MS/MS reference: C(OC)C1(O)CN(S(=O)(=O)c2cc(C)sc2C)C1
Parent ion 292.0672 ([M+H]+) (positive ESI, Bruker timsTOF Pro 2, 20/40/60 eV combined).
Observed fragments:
65.039	2	C5H5+
67.055	8	C5H7+
70.996	5
71.050	16	C4H7O+
77.039	16
78.047	9
99.027	2	C5H7S+
111.027	55	C6H7S+
117.001	2
127.022	23
139.032	2	C3H9NO3S+
140.053	3
174.989	100	C6H7O2S2+
178.069	9
204.015	5	C7H10NO2S2+
210.095	3
228.106	5
292.068	16	C11H18NO4S2+
CCS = 159.9
